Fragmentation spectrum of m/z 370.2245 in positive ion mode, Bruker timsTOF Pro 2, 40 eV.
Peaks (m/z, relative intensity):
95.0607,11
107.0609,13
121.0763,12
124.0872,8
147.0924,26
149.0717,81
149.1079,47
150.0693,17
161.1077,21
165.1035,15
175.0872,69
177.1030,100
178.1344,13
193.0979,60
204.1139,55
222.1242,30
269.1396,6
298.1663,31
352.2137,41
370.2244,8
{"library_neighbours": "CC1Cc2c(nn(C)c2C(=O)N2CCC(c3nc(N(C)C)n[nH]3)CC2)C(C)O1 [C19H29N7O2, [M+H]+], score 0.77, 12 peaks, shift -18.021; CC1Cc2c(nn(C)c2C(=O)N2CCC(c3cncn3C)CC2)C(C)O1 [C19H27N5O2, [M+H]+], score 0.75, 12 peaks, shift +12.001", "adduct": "[M+H]+", "neutral_mass": "369.2165", "candidate_formulas": "C17H28FN5O3 (-1.1 ppm), C20H27N5O2 (+2.0 ppm), C12H31N7O4S (+3.8 ppm), C18H26F3N5 (+8.6 ppm); 34 CHNOPSFCl formulas within 10 ppm", "formula": "C20H27N5O2", "precursor_ion": "C20H28N5O2+", "rdbe": "10", "smiles": "CC1Cc2c(nn(C)c2C(=O)N2CCc3c(ncn3C3CCC3)C2)C(C)O1"}
